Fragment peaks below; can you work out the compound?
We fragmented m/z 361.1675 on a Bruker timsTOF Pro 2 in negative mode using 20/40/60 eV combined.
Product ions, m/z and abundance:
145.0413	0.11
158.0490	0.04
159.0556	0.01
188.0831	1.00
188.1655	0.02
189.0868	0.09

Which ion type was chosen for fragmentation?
[M-H]-
Which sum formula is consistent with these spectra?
C21H22N4O2
Putative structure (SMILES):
CN(Cc1nc2ccccc2c(=O)[nH]1)C(=O)NCC1(c2ccccc2)CC1
